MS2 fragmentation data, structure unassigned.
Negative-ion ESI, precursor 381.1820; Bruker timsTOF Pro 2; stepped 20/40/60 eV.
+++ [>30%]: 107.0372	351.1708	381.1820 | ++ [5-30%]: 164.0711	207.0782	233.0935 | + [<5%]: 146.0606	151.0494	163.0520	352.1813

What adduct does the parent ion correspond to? [M-H]-
Proposed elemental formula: C22H26N2O4
Which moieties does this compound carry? amide; phenol; alcohol; benzene ring; piperidine
Structural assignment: CCC(=O)Nc1ccc(O)c(C(=O)N2CCCC(CO)(c3ccccc3)C2)c1
